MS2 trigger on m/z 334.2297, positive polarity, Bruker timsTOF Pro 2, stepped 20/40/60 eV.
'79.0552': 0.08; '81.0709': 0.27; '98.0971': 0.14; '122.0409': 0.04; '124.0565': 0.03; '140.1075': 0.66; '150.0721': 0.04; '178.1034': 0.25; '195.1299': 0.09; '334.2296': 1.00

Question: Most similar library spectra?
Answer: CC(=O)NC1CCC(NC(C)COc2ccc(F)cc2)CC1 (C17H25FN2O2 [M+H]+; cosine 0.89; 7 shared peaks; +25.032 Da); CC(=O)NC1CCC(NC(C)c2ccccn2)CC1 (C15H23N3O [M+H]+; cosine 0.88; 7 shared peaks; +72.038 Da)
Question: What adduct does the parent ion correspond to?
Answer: [M+H]+
Question: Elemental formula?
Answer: C19H28FN3O
Question: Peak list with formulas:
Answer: 195.1299 C11H16FN2+; 178.1034 C11H13FN+; 150.0721 C9H9FN+; 140.1075 C8H14NO+; 124.0565 C7H7FN+; 122.0409 C7H5FN+; 98.0971 C6H12N+; 81.0709 C6H9+
Question: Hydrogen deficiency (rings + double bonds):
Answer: 7
Question: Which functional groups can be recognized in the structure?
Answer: amide; secondary amine; aniline nitrogen; benzene ring; pyrrolidine; aryl fluoride
Question: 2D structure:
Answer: CC(=O)NC1CCC(NCC2CCN(c3ccc(F)cc3)C2)CC1
Question: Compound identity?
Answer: N-[4-({[1-(4-fluorophenyl)pyrrolidin-3-yl]methyl}amino)cyclohexyl]acetamide
